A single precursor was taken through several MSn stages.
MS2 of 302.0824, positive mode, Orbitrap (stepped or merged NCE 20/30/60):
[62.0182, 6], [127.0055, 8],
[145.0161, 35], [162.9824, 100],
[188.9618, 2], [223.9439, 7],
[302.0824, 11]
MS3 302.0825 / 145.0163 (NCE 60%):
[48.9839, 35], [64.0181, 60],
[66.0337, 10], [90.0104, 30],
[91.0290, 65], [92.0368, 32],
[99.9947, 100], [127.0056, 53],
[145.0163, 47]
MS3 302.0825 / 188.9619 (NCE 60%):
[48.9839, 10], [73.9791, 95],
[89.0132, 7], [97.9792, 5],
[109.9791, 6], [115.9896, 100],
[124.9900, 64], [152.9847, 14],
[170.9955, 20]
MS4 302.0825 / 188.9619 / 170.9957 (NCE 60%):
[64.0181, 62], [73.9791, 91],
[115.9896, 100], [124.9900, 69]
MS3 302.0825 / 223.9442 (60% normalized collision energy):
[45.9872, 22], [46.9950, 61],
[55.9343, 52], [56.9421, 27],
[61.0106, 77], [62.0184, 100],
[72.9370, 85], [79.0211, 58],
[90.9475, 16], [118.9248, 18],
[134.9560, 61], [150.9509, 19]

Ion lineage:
C13H18Cl2N3O+, minus C7H15N gives C6H3Cl2N2O+
Adduct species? [M+H]+. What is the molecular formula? C13H17Cl2N3O. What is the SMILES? O=C(Nc1cc(Cl)nc(Cl)c1)NC1CCCCCC1.
